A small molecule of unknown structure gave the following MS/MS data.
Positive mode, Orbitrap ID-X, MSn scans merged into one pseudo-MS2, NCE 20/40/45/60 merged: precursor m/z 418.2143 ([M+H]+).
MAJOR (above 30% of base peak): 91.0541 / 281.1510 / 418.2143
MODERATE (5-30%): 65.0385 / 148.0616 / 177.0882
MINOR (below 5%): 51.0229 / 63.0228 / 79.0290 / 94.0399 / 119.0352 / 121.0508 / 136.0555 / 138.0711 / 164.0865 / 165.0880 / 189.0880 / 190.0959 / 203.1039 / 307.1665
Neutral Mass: 417.2077
Precursor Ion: C23H25FN7+
Fragments: 307.1665 C17H19N6+, 281.1510 C15H17N6+, 177.0882 C7H9N6+, 148.0616 C6H6N5+, 138.0711 C8H9FN+, 91.0541 C7H7+
Diagnostic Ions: 91.0541 = benzyl/tropylium
Formula: C23H24FN7
Rdbe: 15
Groups: aniline nitrogen; benzene ring; piperazine; pyrazole; pyrimidine; aryl fluoride
Smiles: Cn1ncc2c(NCc3ccccc3)nc(N3CCN(c4ccc(F)cc4)CC3)nc21
